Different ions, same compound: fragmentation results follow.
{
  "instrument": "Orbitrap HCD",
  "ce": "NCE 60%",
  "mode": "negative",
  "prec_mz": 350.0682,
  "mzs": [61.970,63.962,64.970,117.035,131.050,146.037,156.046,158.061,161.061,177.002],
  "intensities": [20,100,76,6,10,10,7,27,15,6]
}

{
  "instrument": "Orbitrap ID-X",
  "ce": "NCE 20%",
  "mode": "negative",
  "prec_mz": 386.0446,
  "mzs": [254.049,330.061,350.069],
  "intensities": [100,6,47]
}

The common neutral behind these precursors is 351.0755 from 350.0682 as [M-H]-, 351.0752 from 386.0446 as [M+Cl]-.
Question: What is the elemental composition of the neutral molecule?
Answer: C14H16F3NO4S
Question: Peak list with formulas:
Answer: from the [M-H]- precursor, 161.061 C10H9O2-, 158.061 C10H8NO-, 64.970 HO2S-, 63.962 O2S-, 61.970 NOS-
Question: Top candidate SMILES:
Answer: COC(CNS(=O)(=O)CCC(F)(F)F)c1cc2ccccc2o1
